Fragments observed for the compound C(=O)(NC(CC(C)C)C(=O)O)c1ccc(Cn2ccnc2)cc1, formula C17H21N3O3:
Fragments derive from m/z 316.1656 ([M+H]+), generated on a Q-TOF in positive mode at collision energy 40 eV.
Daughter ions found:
strong (>30%): 91.0546 [C7H7+]; 118.0419; 119.0495 [C8H7O+]; 120.0812; 174.0555 [C10H8NO2+]
medium (5-30%): 90.0465 [C7H6+]; 105.0704; 106.0656 [C7H8N+]; 130.0659; 134.0605 [C8H8NO+]; 146.0606 [C9H8NO+]; 148.0763 [C9H10NO+]; 161.0866; 171.1052 [C12H13N+]; 184.1126 [C13H14N+]; 186.1282 [C13H16N+]; 192.0659 [C10H10NO3+]; 204.1390 [C13H18NO+]
Collision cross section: 191.7
